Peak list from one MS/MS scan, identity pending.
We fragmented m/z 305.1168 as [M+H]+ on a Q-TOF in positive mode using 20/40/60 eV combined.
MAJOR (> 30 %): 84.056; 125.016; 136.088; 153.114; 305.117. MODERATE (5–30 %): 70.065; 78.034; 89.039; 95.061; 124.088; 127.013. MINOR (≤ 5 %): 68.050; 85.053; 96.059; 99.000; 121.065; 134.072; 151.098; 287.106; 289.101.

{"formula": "C15H17ClN4O", "groups": "amide, benzene ring, pyrrolidine, aryl chloride", "smiles": "Cc1nc(C2CCCN2C(=O)Cc2ccc(Cl)cc2)n[nH]1"}
